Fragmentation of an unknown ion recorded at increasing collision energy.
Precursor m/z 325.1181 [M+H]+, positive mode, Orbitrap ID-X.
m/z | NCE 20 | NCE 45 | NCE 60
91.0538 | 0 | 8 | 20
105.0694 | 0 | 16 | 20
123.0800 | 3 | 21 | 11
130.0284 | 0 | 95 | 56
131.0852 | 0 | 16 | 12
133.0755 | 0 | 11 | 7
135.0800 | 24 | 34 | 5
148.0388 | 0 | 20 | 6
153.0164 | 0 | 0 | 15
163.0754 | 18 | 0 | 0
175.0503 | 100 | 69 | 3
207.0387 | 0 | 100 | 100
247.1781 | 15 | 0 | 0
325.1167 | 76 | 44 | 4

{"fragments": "175.0503 C9H7N2O2+, 163.0754 C10H11O2+, 148.0388 C8H6NO2+, 135.0800 C9H11O+, 133.0755 C8H9N2+, 130.0284 C8H4NO+, 123.0800 C8H11O+, 105.0694 C8H9+", "formula": "C18H16N2O4", "smiles": "c12ccccc1C(=O)N(NC(=O)COc1cc(C)cc(C)c1)C2=O"}
